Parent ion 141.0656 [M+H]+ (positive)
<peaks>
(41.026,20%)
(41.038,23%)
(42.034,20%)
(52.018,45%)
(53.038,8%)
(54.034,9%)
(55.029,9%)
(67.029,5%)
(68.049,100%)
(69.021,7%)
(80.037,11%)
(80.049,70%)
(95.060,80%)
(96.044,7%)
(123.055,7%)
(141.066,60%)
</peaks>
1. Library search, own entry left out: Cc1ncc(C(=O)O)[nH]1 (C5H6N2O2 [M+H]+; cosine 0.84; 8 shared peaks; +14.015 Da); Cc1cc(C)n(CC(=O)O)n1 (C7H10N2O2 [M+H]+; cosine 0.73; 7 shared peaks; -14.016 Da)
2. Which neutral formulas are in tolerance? C6H8N2O2 (-1.8 ppm)
3. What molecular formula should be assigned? C6H8N2O2
4. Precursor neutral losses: CH2O2 (formic acid (or H2O + CO)) to 95.060
5. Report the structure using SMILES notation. CCc1ncc(C(=O)O)[nH]1
6. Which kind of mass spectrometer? Orbitrap ID-X
7. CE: NCE 60%
